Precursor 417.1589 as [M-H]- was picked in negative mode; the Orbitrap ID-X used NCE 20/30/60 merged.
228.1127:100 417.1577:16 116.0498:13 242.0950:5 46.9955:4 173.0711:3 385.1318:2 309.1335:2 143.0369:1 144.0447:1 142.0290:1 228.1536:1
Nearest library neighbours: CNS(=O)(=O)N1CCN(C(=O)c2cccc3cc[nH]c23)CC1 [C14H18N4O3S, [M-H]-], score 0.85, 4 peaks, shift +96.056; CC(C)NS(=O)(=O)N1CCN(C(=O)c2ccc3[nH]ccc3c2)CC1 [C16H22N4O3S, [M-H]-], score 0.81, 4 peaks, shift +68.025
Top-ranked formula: C20H26N4O4S
Main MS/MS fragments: 228.1127 C13H14N3O-; 116.0498 C8H6N-; 46.9955 CH3S-
Structure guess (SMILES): COC(=O)C(CCSC)NC(=O)N1CCN(C(=O)c2c[nH]c3ccccc23)CC1
